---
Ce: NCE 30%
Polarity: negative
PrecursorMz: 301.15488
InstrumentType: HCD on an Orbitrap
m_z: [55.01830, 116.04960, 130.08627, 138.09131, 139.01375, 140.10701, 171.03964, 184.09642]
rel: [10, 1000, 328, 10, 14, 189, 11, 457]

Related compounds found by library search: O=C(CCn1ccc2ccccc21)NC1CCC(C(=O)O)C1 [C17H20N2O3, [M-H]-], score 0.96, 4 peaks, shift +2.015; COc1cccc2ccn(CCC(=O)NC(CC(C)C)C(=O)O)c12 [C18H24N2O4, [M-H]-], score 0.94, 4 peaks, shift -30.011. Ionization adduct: [M-H]-. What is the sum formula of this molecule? C17H22N2O3. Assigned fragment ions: 184.09642 C9H14NO3-; 140.10701 C8H14NO-; 130.08627 C6H12NO2-; 116.04960 C8H6N-. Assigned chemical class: Carboxylic acids and derivatives / Amino acids, peptides, and analogues. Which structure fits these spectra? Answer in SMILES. N(C(=O)CCn1ccc2ccccc21)C(CC(C)C)C(=O)O.
